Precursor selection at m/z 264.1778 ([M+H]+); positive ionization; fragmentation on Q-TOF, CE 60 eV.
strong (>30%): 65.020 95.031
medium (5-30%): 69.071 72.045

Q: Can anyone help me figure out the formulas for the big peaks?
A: 95.031 C3H5F2O+; 72.045 C3H6NO+; 69.071 C5H9+; 65.020 C2H3F2+
Q: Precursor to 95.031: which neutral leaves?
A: C10H19NO
Q: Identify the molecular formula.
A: C13H23F2NO2
Q: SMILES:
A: C1C(NC(=O)CCOCC(F)F)CCC(C)C1C
Q: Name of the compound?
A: 3-(2,2-difluoroethoxy)-N-(3,4-dimethylcyclohexyl)propanamide
